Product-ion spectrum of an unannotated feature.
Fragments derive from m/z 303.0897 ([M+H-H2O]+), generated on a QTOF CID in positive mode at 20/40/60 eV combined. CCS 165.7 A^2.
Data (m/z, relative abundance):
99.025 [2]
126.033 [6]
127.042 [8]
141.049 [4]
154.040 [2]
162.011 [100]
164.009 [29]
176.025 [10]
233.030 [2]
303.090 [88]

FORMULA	C16H17ClN2O3
SMILES	COC1CC(CO)N(C(=O)c2ccc3ccc(Cl)cc3n2)C1
NAME	[(2S,4S)-1-(7-chloroquinoline-2-carbonyl)-4-methoxypyrrolidin-2-yl]methanol
